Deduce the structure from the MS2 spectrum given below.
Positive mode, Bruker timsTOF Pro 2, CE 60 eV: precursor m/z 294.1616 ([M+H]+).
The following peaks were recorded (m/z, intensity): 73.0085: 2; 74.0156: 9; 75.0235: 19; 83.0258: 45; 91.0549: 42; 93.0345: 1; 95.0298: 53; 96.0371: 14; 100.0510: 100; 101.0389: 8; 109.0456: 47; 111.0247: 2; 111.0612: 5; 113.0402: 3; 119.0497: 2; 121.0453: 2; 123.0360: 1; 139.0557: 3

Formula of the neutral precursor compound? C15H20FN3O2
Compound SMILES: C(COc1ccccc1F)n1c(C)nn(C(C)(C)C)c1=O
